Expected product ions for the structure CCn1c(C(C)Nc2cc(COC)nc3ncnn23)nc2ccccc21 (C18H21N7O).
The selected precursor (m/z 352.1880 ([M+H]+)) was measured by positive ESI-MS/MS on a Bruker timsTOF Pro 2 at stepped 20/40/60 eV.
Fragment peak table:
30-100%:
145.0771, 173.1083
5-30%:
92.0503, 158.0847, 180.0887, 352.1882
0-5%:
119.0615, 132.0690, 157.0775
CCS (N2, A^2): 189.2
